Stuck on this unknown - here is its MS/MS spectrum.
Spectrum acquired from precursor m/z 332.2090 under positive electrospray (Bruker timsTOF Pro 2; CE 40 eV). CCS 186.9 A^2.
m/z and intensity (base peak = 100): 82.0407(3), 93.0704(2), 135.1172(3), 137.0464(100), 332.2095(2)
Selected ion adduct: [M+H]+
MolecularFormula: C17H25N5O2
Give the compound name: 4-cyclohexyl-N-(1-{8-oxo-7H,8H-[1,2,4]triazolo[4,3-a]pyrazin-3-yl}ethyl)butanamide
SMILES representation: C1(CCCC(=O)NC(C)c2nnc3c(=O)[nH]ccn23)CCCCC1
